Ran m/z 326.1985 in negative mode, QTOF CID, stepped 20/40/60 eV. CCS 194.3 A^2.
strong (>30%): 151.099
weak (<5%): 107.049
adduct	[M-H]-
neutral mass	327.2059
formula	C18H25N5O
rdbe	9
groups	urea, benzene ring, piperidine
smiles	C1CN(C(=O)NCc2c(C)cc(C)cc2C)CCC1c1nnc[nH]1
